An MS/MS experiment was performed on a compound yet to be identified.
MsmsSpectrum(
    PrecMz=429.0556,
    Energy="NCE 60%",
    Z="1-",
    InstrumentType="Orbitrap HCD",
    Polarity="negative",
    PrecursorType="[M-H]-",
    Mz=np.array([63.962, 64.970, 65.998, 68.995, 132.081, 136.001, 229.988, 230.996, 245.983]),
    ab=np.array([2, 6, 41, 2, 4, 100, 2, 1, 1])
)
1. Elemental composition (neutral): C18H17F3N2O3S2
2. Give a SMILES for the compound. Cc1sc(-c2cc(C(F)(F)F)on2)cc1S(=O)(=O)NCC(C)c1ccccc1
3. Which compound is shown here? 2-methyl-N-(2-phenylpropyl)-5-[5-(trifluoromethyl)-1,2-oxazol-3-yl]thiophene-3-sulfonamide
